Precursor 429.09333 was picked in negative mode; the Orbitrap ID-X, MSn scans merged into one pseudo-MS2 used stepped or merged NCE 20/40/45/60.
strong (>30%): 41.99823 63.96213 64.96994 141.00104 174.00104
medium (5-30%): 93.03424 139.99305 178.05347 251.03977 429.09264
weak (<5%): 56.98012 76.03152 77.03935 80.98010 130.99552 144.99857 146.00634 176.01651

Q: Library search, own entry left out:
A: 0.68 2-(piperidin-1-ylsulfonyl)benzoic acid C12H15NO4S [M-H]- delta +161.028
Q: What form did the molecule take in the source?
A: [M-H]-
Q: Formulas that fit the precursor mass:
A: C26H20Cl2N2 (+0.6 ppm), C12H19ClF3N8O2P (-0.7 ppm), C12H26Cl2F2N4O4S (-3.2 ppm), C9H20ClF4N8O3P (-3.4 ppm), C21H22N2O4S2 (-3.5 ppm); 146 CHNOPSFCl formulas within 5 ppm
Q: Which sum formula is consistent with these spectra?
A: C21H22N2O4S2
Q: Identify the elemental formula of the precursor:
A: C21H21N2O4S2-
Q: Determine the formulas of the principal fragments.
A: 178.05347 C6H12NO3S-, 174.00104 C9H4NOS-, 141.00104 C6H5O2S-, 139.99305 C6H4O2S-, 77.03935 C6H5-, 64.96994 HO2S-, 63.96213 O2S-, 41.99823 CNO-
Q: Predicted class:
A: Benzenesulfonamides
Q: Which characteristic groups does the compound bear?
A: amide, sulfonamide, benzene ring, thiophene
Q: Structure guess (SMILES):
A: CN(CC1CCCO1)S(=O)(=O)c1ccc(C(=O)Nc2ccc3sccc3c2)cc1
